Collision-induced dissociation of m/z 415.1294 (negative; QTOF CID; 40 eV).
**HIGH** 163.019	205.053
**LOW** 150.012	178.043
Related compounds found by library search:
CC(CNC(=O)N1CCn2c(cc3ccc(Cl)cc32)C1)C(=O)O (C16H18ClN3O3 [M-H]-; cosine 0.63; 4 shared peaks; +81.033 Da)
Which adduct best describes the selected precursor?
[M+HCOO]-
Mass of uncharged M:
370.1309
What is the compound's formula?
C18H19ClN6O
Peak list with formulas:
205.053 C11H10ClN2-
Candidate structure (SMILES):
C=CCn1cc(CNC(=O)N2CCn3c(cc4c(Cl)cccc43)C2)nn1
